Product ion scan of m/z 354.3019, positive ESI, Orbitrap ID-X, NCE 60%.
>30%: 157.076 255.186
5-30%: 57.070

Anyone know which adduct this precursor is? [M]+. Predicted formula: C24H38N2+. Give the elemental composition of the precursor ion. C24H38N2+. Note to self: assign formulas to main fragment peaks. 255.186 C17H23N2+, 157.076 C10H9N2+, 57.070 C4H9+. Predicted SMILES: CCCCCCC[n+]1ccc(-c2cc[n+](CCCCCCC)cc2)cc1. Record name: 1,1'-diheptyl-4,4'-bipyridinium.
